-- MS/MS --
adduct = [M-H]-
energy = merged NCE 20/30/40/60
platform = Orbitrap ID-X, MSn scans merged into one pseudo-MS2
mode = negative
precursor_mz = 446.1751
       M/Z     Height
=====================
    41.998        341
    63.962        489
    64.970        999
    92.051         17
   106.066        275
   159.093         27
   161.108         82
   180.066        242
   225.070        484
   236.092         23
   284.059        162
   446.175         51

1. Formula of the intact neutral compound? C22H29N3O5S
2. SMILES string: COc1cc(OC)cc(C(=O)NCCCS(=O)(=O)N2CCN(c3ccccc3)CC2)c1
